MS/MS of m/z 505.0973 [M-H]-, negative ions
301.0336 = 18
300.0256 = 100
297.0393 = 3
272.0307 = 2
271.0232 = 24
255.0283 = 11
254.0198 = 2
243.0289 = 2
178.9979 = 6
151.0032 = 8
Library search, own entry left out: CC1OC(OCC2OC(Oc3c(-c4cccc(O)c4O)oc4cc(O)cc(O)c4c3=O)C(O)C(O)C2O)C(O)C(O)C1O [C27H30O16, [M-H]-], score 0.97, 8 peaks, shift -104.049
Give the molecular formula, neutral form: C23H22O13
Signature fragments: 151.0032 = flavonoid A-ring RDA ion (1,3A-)
Biosynthesis-based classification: Shikimates and Phenylpropanoids > Flavonoids
Structural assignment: CC(=O)OCC1OC(Oc2c(-c3ccc(O)c(O)c3)oc3cc(O)cc(O)c3c2=O)C(O)C(O)C1O
Natural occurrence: Morus alba, Consolida oliveriana and others
Which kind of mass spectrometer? Orbitrap ID-X
CE: NCE 45%
